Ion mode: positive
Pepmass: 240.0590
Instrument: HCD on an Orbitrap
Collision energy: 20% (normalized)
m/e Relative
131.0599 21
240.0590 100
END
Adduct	[M+H-H2O]+
Neutral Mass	257.0623
Formula	C13H11N3OS
Smiles	ON=C(Cc1nc2ccccc2[nH]1)c1cccs1
